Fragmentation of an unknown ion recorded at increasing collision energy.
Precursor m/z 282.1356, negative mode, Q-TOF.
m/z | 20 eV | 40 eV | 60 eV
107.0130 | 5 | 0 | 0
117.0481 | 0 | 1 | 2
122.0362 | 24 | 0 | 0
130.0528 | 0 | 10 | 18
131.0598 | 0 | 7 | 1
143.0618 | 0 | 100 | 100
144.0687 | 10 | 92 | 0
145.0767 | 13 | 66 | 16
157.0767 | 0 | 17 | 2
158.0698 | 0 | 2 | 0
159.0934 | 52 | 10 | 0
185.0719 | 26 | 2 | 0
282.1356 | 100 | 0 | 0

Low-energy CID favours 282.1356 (C15H16N5O-), whereas high-energy CID favours 143.0618 (C9H7N2-).
Question: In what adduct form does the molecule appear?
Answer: [M-H]-
Question: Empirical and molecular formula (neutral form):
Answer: C15H17N5O
Question: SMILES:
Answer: Cn1cc(NC(=O)Cn2c(CC)nc3ccccc32)cn1
Question: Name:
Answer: 2-(2-ethyl-1H-1,3-benzodiazol-1-yl)-N-(1-methyl-1H-pyrazol-4-yl)acetamide
